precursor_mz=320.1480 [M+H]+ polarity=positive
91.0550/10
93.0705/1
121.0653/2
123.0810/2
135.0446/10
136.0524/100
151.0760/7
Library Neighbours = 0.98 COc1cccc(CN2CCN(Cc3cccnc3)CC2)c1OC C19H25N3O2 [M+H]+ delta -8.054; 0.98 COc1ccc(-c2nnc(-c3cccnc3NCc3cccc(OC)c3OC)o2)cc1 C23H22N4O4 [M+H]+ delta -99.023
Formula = C15H20F3NO3
Precursor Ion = C15H21F3NO3+
Fragments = 136.0524 C8H8O2+, 135.0446 C8H7O2+
Smiles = COc1cccc(CN2CCC(O)(C(F)(F)F)CC2)c1OC
Instrument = Bruker timsTOF Pro 2
Collision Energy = 40 eV
